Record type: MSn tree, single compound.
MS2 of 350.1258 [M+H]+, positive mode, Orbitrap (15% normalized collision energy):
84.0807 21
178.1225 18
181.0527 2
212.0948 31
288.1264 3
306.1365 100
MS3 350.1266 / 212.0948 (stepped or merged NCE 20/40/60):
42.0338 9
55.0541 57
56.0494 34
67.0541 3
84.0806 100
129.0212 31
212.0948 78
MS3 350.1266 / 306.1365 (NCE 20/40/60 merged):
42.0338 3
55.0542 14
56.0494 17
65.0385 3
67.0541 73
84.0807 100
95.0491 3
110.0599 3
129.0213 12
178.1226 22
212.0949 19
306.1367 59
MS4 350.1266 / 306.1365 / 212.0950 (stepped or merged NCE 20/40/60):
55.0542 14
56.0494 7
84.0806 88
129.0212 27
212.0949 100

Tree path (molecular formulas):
C17H21ClN3O3+, minus C7H6O3 gives C10H15ClN3+
C17H21ClN3O3+, minus CO2 gives C16H21ClN3O+, minus C6H6O gives C10H15ClN3+
FORMULA	C17H20ClN3O3
SMILES	O=C(O)C1(C(=O)N2CCC(Nc3ncccc3Cl)CC2)CC=CC1
